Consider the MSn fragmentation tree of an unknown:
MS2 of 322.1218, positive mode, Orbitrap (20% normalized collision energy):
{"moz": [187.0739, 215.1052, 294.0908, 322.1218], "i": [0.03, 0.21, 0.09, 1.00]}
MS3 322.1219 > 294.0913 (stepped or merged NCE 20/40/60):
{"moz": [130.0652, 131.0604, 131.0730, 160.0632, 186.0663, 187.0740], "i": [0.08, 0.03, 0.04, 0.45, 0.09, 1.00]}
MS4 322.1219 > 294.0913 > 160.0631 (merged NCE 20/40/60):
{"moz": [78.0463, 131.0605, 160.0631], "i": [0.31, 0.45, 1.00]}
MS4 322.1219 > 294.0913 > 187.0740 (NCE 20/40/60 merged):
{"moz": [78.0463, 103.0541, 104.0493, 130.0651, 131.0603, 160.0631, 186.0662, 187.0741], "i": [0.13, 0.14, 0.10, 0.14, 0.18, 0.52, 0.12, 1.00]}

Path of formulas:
C15H20N3O3S+ -(C2H4)-> C13H16N3O3S+ -(C3H7O2S)-> C10H9N3O+
{"adduct": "[M+H]+", "formula": "C15H19N3O3S", "smiles": "CCCS(=O)(=O)Nc1cccc(-c2ccc(OCC)nn2)c1"}
